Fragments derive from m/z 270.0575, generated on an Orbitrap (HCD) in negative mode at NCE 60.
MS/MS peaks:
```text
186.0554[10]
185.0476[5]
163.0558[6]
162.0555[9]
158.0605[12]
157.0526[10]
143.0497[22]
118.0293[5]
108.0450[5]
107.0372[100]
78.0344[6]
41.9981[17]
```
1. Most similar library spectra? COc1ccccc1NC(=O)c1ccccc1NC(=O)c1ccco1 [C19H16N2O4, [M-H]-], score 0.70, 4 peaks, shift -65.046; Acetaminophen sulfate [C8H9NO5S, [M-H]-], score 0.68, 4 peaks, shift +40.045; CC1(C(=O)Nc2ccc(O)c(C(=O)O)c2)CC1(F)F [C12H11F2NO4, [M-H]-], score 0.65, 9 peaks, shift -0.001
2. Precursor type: [M-H]-
3. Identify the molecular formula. C12H11F2NO4
4. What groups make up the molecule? carboxylic acid, amide, phenol, benzene ring
5. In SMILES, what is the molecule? O=C(O)c1cc(NC(=O)C2CC(F)(F)C2)ccc1O
6. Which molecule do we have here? 5-(3,3-difluorocyclobutaneamido)-2-hydroxybenzoic acid
